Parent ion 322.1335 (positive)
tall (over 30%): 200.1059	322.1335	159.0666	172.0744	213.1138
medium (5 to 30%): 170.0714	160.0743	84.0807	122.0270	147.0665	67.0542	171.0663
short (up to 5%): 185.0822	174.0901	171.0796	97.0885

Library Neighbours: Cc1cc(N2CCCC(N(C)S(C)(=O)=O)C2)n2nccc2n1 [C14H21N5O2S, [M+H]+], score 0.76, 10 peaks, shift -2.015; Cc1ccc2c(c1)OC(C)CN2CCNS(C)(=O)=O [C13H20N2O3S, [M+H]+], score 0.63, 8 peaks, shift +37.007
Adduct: [M+H]+
Formula: C14H19N5O2S
Precursor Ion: C14H20N5O2S+
Fragments: 213.1138 C12H13N4+, 172.0744 C9H8N4+, 159.0666 C8H7N4+
Name: N-methyl-N-(1-{pyrido[3,4-d]pyrimidin-4-yl}piperidin-3-yl)methanesulfonamide
Smiles: CN(C1CCCN(c2ncnc3cnccc23)C1)S(C)(=O)=O
Instrument: Orbitrap ID-X
Collision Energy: 45% (normalized)
